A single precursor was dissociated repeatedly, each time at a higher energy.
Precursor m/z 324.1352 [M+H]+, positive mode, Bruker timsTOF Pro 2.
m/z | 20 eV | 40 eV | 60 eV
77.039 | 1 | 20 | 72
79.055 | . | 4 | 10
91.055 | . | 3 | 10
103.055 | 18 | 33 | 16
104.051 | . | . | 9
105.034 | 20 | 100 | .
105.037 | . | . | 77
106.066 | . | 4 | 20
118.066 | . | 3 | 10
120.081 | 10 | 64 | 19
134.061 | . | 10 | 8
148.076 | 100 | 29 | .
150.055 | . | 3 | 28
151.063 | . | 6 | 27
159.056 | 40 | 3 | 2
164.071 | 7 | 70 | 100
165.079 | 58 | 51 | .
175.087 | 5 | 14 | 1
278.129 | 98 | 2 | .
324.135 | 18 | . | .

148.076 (C9H10NO+) is most intense at low collision energy but is overtaken by 164.071 (C9H10NO2+) at high collision energy.
Q: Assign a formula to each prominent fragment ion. 278.129 C17H16N3O+; 165.079 C9H11NO2+; 164.071 C9H10NO2+; 159.056 C9H7N2O+; 151.063 C8H9NO2+; 150.055 C8H8NO2+; 148.076 C9H10NO+; 120.081 C8H10N+. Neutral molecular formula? C18H17N3O3. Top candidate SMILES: CN(C)c1cccc(C(=O)OCc2nnc(-c3ccccc3)o2)c1.
